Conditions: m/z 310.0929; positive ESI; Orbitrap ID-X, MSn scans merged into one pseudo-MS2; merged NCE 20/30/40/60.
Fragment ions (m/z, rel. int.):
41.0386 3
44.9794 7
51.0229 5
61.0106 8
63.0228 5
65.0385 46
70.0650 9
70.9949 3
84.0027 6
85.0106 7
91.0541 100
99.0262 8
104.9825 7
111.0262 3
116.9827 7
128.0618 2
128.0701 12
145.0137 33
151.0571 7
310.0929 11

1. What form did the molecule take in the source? [M+H-H2O]+
2. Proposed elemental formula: C15H21NO3S2
3. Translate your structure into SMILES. O=C(COCc1ccccc1)NCC1(O)CSCCSC1
